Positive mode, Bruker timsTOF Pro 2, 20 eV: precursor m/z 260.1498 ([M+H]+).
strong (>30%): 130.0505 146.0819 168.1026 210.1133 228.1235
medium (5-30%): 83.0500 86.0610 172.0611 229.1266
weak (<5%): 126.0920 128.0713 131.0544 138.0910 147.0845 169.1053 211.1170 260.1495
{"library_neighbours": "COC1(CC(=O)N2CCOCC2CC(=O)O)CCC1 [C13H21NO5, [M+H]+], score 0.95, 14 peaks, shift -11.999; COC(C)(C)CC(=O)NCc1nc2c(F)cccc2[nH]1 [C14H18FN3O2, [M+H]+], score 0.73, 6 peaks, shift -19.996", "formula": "C12H21NO5", "precursor_ion": "C12H22NO5+", "neutral_losses": "CH4O (methanol) to 228.1235", "smiles": "COC(C)(C)CC(=O)N1CCOCC1CC(=O)O"}
